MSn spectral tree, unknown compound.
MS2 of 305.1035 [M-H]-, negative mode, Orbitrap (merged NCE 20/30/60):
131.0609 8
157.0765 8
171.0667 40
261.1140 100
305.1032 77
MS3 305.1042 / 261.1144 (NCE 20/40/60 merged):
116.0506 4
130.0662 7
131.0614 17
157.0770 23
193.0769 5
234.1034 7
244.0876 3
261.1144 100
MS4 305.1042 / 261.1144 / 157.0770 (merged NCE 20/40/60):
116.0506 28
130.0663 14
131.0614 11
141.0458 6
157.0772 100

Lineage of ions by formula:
C17H13N4O2-, minus CO2 gives C16H13N4-
Question: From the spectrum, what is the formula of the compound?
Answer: C17H14N4O2
Question: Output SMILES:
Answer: Cc1ccc(C(=O)O)cc1Nc1nccc(-c2cccnc2)n1
